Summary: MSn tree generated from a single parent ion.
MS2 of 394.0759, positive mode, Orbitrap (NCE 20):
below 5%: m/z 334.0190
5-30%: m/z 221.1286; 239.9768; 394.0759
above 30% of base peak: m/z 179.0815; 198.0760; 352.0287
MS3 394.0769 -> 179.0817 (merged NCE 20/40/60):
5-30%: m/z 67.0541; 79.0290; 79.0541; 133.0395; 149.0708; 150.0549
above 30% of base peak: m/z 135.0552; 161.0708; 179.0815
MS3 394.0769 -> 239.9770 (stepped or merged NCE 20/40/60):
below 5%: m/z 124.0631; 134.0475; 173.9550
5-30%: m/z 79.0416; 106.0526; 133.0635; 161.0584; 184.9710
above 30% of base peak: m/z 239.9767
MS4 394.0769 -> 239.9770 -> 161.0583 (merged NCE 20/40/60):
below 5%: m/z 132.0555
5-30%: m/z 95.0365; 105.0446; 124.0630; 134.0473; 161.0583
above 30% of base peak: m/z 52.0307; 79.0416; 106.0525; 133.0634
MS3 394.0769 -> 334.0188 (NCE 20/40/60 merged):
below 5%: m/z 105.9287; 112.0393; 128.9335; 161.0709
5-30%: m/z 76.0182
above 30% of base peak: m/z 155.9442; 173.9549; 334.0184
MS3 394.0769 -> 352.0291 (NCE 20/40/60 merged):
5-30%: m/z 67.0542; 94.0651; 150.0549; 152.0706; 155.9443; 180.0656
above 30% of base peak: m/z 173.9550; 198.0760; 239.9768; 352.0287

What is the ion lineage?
C17H21BrN3O3+ -(C8H10BrNO)-> C9H11N2O2+
C17H21BrN3O3+ -(C9H14O2)-> C8H7BrN3O+
C17H21BrN3O3+ -(C3H8O)-> C14H13BrN3O2+
C17H21BrN3O3+ -(C3H6)-> C14H15BrN3O3+
ADDUCT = [M+H]+
FORMULA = C17H20BrN3O3
SMILES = c1(N(C(=O)c2coc(C3CCOCC3)n2)C(C)C)ccc(Br)cn1
